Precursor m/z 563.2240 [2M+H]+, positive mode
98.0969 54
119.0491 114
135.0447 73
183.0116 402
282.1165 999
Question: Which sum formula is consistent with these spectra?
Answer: C14H19NO3S
Question: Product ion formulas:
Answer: 282.1165 C14H20NO3S+, 183.0116 C8H7O3S+, 119.0491 C8H7O+, 98.0969 C6H12N+
Question: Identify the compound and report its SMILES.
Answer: CC1CCCN(S(=O)(=O)c2ccc3c(c2)CCO3)C1
Question: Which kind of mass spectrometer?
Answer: Bruker timsTOF Pro 2
Question: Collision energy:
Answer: stepped 20/40/60 eV
Question: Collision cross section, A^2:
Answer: 227.8
